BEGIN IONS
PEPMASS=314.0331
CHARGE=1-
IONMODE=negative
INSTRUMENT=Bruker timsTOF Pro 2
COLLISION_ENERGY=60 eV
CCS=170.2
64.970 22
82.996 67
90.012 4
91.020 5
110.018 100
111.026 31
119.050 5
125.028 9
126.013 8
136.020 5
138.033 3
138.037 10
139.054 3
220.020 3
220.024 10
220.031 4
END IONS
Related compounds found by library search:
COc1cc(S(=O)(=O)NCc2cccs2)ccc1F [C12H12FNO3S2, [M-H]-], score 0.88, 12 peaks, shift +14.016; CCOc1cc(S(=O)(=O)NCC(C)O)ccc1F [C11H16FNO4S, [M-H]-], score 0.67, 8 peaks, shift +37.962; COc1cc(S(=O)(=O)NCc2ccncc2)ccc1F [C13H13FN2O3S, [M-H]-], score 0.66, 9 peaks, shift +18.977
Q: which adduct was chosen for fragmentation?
[M-H]-
Formula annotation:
C13H14FNO3S2
Top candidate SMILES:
CCOc1cc(S(=O)(=O)NCc2cccs2)ccc1F
